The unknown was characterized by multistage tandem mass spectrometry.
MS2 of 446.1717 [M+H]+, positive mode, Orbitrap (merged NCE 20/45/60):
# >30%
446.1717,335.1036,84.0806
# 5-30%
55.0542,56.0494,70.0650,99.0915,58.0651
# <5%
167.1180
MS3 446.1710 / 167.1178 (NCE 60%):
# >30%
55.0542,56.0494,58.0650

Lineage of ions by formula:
C20H27F3N3O3S+, minus C11H12F3NO2S gives C9H15N2O+
formula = C20H26F3N3O3S
smiles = O=C1C(N2CCCN(S(=O)(=O)c3ccccc3C(F)(F)F)CC2)CCN1CC1CC1
